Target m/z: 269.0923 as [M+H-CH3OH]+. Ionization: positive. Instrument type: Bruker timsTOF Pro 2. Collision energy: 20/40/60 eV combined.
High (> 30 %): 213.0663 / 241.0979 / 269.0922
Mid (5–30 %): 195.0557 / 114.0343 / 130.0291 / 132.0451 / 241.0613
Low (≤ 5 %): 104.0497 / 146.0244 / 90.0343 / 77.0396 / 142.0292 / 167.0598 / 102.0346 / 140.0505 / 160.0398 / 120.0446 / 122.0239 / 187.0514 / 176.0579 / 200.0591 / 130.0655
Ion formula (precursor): C15H13N2O3+. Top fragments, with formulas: 241.0979 C14H13N2O2+; 241.0613 C13H9N2O3+; 213.0663 C12H9N2O2+; 195.0557 C12H7N2O+; 146.0244 C8H4NO2+; 132.0451 C8H6NO+; 130.0291 C8H4NO+; 104.0497 C7H6N+. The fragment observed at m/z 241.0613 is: C13H9N2O3+. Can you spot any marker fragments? 77.0396 = phenyl. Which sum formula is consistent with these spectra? C16H16N2O4. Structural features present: ester, amide, methoxy, benzene ring. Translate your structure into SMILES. COC(=O)c1ccccc1NC(=O)c1coc(C2CCC2)n1. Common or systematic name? methyl 2-(2-cyclobutyl-1,3-oxazole-4-amido)benzoate.
